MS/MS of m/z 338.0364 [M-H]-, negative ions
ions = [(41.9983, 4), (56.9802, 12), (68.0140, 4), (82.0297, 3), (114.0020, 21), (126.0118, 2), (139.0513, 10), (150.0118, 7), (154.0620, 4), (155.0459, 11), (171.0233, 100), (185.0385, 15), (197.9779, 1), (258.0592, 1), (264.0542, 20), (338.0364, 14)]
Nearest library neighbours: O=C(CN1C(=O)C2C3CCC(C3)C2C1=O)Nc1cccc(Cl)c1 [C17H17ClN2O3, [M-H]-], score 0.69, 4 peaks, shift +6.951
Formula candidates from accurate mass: C17H10ClF4N (-0.3 ppm), C14H14ClN3O3S (-2.3 ppm), C9H17ClF2NO6P (-3.9 ppm), C8H17F3N3O2PS2 (-4.5 ppm); 56 CHNOPSFCl formulas within 5 ppm
Formula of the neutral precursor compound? C14H14ClN3O3S
SMILES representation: Cn1c(SCC(=O)Nc2ccc(Cl)cc2)cc(=O)n(C)c1=O
Which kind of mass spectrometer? Orbitrap ID-X
Collision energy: merged NCE 20/30/60
